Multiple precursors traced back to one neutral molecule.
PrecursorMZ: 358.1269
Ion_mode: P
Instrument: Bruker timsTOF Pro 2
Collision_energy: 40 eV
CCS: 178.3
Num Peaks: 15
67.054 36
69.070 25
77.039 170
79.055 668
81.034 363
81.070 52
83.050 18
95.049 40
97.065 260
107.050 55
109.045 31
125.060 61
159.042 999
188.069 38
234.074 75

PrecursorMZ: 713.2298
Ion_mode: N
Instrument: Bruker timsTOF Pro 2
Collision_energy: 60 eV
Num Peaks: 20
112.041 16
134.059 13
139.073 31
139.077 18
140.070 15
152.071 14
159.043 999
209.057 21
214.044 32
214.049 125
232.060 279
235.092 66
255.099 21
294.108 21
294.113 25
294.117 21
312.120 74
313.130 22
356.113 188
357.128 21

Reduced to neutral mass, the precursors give 357.1196 from 358.1269 as [M+H]+, 357.1185 from 713.2298 as [2M-H]-.
formula	C17H18F3NO4
fragments	from the [M+H]+ precursor, 234.074 C10H11F3NO2+; 159.042 C8H6F3+; 97.065 C6H9O+; 81.034 C5H5O+; 79.055 C6H7+
smiles	C(c1ccc(C(F)(F)F)cc1)N(CC(=O)O)C(=O)C1CC2CCC1O2
